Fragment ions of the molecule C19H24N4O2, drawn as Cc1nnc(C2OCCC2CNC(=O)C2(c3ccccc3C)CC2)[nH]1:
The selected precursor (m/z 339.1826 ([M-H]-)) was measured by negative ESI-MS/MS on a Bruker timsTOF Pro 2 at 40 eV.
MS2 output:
strong (>30%): 122.072 [C6H8N3-]
medium (5-30%): 110.037 [C4H4N3O-] 134.072 [C7H8N3-] 152.083 [C7H10N3O-] 181.110 [C8H13N4O-] 339.182 [C19H23N4O2-]
weak (<5%): 309.172 [C18H21N4O-]
